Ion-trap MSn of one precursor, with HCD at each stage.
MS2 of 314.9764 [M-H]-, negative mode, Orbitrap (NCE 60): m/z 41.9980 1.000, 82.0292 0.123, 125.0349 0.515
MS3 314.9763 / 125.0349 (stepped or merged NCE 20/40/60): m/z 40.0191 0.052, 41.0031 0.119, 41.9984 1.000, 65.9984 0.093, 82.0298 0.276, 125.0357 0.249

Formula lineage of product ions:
C12H9Cl2N2O2S-, minus C7H4Cl2S gives C5H5N2O2-
Which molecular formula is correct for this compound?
C12H10Cl2N2O2S
Elucidated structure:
O=c1cc(CSCc2c(Cl)cccc2Cl)[nH]c(=O)[nH]1
